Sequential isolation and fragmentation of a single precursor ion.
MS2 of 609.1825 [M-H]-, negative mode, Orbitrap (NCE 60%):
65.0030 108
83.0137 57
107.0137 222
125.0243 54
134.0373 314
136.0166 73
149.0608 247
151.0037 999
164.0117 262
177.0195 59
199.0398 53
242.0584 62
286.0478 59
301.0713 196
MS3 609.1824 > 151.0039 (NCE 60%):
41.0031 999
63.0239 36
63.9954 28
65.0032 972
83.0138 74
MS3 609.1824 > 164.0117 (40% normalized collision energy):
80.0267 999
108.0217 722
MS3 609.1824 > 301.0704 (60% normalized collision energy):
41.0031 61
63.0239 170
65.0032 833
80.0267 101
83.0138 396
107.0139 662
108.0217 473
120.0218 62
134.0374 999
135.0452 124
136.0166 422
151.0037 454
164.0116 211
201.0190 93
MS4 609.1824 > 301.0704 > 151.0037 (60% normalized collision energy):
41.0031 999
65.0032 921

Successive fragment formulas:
C28H33O15- -(C21H30O11)-> C7H3O4-
C28H33O15- -(C20H29O11)-> C8H4O4-
C28H33O15- -(C12H20O9)-> C16H13O6- -(C9H10O2)-> C7H3O4-
formula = C28H34O15
name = 7-[(2-O-alpha-L-Rhamnopyranosyl-beta-D-glucopyranosyl)oxy]-4',5-dihydroxy-3'-methoxyflavanone
smiles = COc1cc(C2CC(=O)c3c(O)cc(OC4OC(CO)C(O)C(O)C4OC4OC(C)C(O)C(O)C4O)cc3O2)ccc1O
